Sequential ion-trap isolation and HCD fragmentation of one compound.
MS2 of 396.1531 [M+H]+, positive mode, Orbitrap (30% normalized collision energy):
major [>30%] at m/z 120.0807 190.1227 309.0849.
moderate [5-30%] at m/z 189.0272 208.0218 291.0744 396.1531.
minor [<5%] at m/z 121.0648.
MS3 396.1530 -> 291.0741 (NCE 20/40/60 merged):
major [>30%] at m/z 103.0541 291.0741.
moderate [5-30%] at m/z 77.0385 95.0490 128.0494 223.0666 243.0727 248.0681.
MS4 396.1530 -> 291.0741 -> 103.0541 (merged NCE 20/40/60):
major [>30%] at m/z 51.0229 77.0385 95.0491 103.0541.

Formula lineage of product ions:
C19H21F3N3O3+ -(C4H11NO2)-> C15H10F3N2O+ -(C7H3F3N2O)-> C8H7+
FORMULA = C19H20F3N3O3
SMILES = O=C(NC(CN1CCOCC1)c1ccccc1)c1cc(C(F)(F)F)c[nH]c1=O
